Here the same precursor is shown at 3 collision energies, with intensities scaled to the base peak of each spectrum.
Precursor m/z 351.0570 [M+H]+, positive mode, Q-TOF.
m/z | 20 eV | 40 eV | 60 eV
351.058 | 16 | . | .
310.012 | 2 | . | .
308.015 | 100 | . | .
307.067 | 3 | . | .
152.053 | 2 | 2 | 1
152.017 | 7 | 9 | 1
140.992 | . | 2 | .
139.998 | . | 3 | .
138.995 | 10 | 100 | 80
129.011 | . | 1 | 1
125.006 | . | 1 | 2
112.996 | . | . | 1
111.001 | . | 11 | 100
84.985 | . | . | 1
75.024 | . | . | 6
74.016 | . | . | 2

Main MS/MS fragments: 308.015 C14H11ClNO3S+; 138.995 C7H4ClO+. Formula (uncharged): C16H15ClN2O3S. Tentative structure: CN1CCc2c(sc(NC(=O)c3ccc(Cl)cc3)c2C(=O)O)C1. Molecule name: 2-(4-chlorobenzamido)-6-methyl-4H,5H,6H,7H-thieno[2,3-c]pyridine-3-carboxylic acid.
